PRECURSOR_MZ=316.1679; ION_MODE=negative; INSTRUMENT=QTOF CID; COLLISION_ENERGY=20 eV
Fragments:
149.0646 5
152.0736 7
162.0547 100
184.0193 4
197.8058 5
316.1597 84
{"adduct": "[M-H]-", "neutral_mass": "317.1739", "formula": "C17H23N3O3", "smiles": "CC(NC(=O)NCc1nc(C(C)(C)C)co1)c1cccc(O)c1"}
